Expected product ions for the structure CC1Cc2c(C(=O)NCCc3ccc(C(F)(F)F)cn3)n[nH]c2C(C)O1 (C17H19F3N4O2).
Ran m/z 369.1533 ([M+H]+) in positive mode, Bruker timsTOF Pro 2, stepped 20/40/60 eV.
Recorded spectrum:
135.0564 240
146.0220 45 C6H3F3N+
162.0537 29 C7H7F3N+
174.0537 999
179.0825 463 C9H11N2O2+
191.0803 32 C10H11N2O2+
196.1089 105 C9H14N3O2+
351.1431 27 C17H18F3N4O+
369.1539 631 C17H20F3N4O2+
